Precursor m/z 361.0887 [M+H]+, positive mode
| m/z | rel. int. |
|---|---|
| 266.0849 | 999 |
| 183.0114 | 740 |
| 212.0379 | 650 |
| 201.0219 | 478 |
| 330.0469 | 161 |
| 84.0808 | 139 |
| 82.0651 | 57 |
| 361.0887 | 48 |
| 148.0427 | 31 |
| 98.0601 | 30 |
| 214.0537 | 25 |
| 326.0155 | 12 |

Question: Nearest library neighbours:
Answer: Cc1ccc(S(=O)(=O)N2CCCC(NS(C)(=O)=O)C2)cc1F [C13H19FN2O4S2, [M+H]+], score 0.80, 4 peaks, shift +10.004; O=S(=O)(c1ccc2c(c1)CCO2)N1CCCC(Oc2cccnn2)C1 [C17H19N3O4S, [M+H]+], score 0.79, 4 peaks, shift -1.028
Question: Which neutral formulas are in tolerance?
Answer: C14H20N2O5S2 (+0.2 ppm), C12H20ClF2N2O4P (-0.8 ppm), C10H16F3N4O5P (+1.1 ppm), C10H8F4N10O (-1.2 ppm), C13H16N2O10 (+2.6 ppm); 65 CHNOPSFCl formulas within 5 ppm
Question: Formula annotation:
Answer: C14H20N2O5S2
Question: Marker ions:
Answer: 84.0808 = tetrahydropyridinium (piperidine type)
Question: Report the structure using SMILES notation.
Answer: CNS(=O)(=O)C1CCN(S(=O)(=O)c2cccc3c2OCC3)CC1
Question: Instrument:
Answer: Orbitrap ID-X
Question: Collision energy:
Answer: NCE 20%
